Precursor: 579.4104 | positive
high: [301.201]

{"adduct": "[2M+Na]+", "formula": "C15H26N4O", "precursor_ion": "C30H52N8NaO2+", "instrument": "Bruker timsTOF Pro 2", "collision_energy": "20/40/60 eV combined", "ccs": "251.5"}
